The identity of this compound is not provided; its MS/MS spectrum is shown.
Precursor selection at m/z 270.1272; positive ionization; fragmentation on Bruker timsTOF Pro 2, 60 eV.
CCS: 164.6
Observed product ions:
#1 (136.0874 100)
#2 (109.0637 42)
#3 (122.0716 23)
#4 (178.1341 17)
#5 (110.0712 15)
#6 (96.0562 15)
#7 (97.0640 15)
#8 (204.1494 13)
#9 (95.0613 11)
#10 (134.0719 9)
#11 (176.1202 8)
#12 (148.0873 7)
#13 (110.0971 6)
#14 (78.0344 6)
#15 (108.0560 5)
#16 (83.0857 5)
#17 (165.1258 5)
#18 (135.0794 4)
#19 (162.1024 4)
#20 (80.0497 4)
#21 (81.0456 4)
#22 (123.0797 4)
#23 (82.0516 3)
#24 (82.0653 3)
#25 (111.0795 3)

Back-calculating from [M+H]+, 270.1272 - 1.0073 yields a neutral mass of 269.1199 Da.
Of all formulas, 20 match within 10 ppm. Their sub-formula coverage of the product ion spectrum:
C12H19N3O2S +0.5 ppm, 100%
C14H20ClNO2 +6.2 ppm, 94%
C13H20NO3P +6.8 ppm, 95%
C12H16FN3O3 +8.7 ppm, 96%
Fragment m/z 204.1494 (C12H18N3+) is derivable from C12H19N3O2S only; C12H16FN3O3 lacks the atoms for it.
The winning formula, C12H19N3O2S, shows a +0.5 ppm deviation and RDBE 5.
Fragment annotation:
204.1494 C12H18N3+, loss of H2O2S
178.1341 C10H16N3+, loss of C2H4O2S
136.0874 C7H10N3+, loss of C5H10O2S
134.0719 C7H8N3+, loss of C5H12O2S
122.0716 C6H8N3+, loss of C6H12O2S
110.0712 C5H8N3+, loss of C7H12O2S
96.0562 C4H6N3+, loss of C8H14O2S
Rough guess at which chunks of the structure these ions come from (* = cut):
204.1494 *CCc1nnc(CC2CCCC2)n1CC*
All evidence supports C12H19N3O2S with the connectivity O=S1(=O)CCc2nnc(CC3CCCC3)n2CC1.
